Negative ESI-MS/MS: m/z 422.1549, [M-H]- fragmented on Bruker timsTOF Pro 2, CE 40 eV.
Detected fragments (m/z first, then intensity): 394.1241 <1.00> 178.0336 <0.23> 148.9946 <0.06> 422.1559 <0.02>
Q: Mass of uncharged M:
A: 423.1617
Q: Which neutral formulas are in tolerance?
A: C17H31Cl2N5OS (-1.1 ppm), C23H25N3O3S (+1.2 ppm), C19H24F2N5O2P (-3.3 ppm), C14H31ClFN3O6S (+3.7 ppm); 157 CHNOPSFCl formulas within 10 ppm
Q: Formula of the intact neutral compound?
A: C23H25N3O3S
Q: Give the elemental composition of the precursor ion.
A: C23H24N3O3S-
Q: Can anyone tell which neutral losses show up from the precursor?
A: C2H4 (ethylene) to 394.1241
Q: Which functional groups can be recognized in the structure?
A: amide; lactam; thioether; benzene ring; piperidine
Q: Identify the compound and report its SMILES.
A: O=C1CCSc2ccc(C(=O)NCc3ccc(C(=O)N4CCCCC4)cc3)cc2N1
